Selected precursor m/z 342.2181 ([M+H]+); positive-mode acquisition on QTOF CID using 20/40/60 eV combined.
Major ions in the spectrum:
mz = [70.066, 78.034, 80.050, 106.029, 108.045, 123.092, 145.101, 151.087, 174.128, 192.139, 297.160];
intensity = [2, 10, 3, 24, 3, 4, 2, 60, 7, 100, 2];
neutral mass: 341.2103
fragments: 192.139 C12H18NO+, 174.128 C12H16N+, 151.087 C8H11N2O+, 123.092 C7H11N2+, 106.029 C6H4NO+, 78.034 C5H4N+
formula: C20H27N3O2
smiles: CN(C)C(=O)c1ccc(CN2CCC(c3ccccc3)C(CO)C2)[nH]1
